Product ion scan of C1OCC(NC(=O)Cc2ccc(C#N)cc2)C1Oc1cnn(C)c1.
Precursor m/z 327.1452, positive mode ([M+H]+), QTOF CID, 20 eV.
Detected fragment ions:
327.1460,1.000 (C17H19N4O3+)
167.0820,0.538 (C8H11N2O2+)
184.1087,0.526 (C8H14N3O2+)
309.1357,0.201 (C17H17N4O2+)
149.0715,0.142 (C8H9N2O+)
166.0979,0.081 (C8H12N3O+)
140.0830,0.060 (C6H10N3O+)
111.0558,0.057 (C5H7N2O+)
161.0717,0.056 (C9H9N2O+)
139.0870,0.056 (C7H11N2O+)
112.0761,0.044 (C6H10NO+)
